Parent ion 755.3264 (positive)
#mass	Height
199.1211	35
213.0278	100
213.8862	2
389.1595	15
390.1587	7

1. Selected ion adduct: [2M+Na]+
2. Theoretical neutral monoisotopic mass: 366.1692
3. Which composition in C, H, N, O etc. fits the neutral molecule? C20H22N4O3
4. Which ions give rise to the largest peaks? 389.1595 C20H22N4NaO3+, 213.0278 C9H6N2NaO3+, 199.1211 C11H16N2Na+
5. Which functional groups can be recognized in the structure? aniline nitrogen; urea; benzene ring; piperazine; furan
6. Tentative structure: Cc1ccccc1N1CCN(C(=O)Nc2cc(-c3ccoc3C)on2)CC1
7. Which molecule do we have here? N-[5-(2-methylfuran-3-yl)-1,2-oxazol-3-yl]-4-(2-methylphenyl)piperazine-1-carboxamide
8. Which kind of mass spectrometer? Bruker timsTOF Pro 2
9. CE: 60 eV
10. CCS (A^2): 289.3
